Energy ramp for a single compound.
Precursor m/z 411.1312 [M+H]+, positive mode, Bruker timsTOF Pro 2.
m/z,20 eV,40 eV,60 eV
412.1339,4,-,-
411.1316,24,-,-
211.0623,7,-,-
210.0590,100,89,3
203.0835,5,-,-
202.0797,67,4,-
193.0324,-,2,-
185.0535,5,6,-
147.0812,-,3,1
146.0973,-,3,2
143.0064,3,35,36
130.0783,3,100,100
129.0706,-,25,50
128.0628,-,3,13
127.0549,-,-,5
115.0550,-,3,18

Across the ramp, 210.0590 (C10H12NO2S+) is the base peak at the low end and 130.0783 (C10H10+) at the high end.
Formula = C20H24ClFN2O2S
Smiles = CC(C)(CNC1CCCc2ccc(S(N)(=O)=O)cc21)c1cccc(Cl)c1F
